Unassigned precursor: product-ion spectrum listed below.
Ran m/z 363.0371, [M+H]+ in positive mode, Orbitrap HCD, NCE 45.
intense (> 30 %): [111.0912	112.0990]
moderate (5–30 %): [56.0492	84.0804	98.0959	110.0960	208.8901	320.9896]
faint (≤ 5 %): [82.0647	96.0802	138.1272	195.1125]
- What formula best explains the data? C13H19BrN2O3S
- Tentative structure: CC1CC(N2CCCC2)CN1S(=O)(=O)c1occc1Br
